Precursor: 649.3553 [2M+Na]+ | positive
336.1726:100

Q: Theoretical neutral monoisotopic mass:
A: 313.1824
Q: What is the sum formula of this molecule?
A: C15H27N3O2S
Q: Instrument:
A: Bruker timsTOF Pro 2
Q: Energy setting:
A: 20 eV
Q: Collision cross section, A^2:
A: 248.5
